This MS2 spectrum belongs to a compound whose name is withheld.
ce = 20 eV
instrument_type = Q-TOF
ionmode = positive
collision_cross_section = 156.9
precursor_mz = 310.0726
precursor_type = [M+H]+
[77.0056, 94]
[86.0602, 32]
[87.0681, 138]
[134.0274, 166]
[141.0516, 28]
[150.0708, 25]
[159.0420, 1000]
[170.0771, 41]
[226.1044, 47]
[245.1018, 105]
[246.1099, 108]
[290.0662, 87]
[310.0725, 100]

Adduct [M+H]+ -> M = 310.0726 - 1.0073 = 309.0653 Da
The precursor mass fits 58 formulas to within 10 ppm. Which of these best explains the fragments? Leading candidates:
C12H14F3NO3S +2.2 ppm, 100%
C8H16N5O4PS -2.4 ppm, 95%
C9H16ClN5O3S -3.0 ppm, 95%
C10H11N7O3S +3.0 ppm, 95%
C6H15F3N5O2PS +5.5 ppm, 100%
Candidate C12H14F3NO3S preferred (+2.2 ppm, RDBE 5); candidates such as C6H15F3N5O2PS achieve the same coverage only with more heteroatom kinds.
Assigned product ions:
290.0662 C12H14F2NO3S+, loss of hydrogen fluoride (FH)
159.0420 C8H6F3+, loss of C4H9NO3S
134.0274 C4H8NO2S+, loss of C8H7F3O
87.0681 C4H9NO+, loss of C8H6F3O2S
86.0602 C4H8NO+, loss of C8H7F3O2S
77.0056 C2H5OS+, loss of C10H10F3NO2
Portions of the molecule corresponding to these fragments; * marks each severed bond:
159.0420 *Cc1cccc(C(F)(F)F)c1
87.0681 *C(C)C(=O)NC
86.0602 *C(C)C(=O)NC
Hit: N-methyl-2-{[3-(trifluoromethyl)phenyl]methanesulfonyl}propanamide, C12H14F3NO3S, CNC(=O)C(C)S(=O)(=O)Cc1cccc(C(F)(F)F)c1
Why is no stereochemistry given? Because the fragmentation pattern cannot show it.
